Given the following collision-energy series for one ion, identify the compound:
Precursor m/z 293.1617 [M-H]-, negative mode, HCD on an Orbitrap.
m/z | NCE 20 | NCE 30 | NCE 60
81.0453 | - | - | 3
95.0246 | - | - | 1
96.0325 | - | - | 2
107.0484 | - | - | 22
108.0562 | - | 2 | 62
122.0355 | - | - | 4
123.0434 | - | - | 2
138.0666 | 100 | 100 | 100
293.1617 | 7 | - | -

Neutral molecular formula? C14H22N4O3. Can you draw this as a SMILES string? COCc1cc(NC(=O)NC2CCOC(C)(C)C2)ncn1.
